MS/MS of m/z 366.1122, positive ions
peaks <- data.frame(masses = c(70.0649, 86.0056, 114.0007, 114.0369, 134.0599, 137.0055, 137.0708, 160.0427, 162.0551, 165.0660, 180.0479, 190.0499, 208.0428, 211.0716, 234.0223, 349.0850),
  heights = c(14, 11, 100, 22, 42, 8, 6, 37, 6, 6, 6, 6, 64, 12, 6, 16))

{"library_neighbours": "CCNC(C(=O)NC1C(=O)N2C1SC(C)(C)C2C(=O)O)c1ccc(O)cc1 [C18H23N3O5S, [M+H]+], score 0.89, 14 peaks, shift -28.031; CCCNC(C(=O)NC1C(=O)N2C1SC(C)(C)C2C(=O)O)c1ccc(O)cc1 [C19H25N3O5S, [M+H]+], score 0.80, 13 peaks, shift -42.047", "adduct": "[M+H]+", "formula": "C16H19N3O5S", "class": "Organoheterocyclic compounds > Lactams > Beta lactams", "name": "amoxicillin", "smiles": "CC1(C)SC2C(NC(=O)C(N)c3ccc(O)cc3)C(=O)N2C1C(=O)O", "instrument": "Orbitrap ID-X", "collision_energy": "stepped or merged NCE 15/20/60"}
